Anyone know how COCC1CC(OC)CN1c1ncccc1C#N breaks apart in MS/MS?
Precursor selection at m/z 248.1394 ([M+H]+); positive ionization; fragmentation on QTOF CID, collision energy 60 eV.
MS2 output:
strong (>30%): 103.0295 144.0564
medium (5-30%): 76.0183 78.0340 80.0496 90.0341 105.0447 117.0462 132.0556 133.0635 142.0531 155.0610 169.0644 182.0713 183.0783
weak (<5%): 75.0102
Collision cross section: 154.0
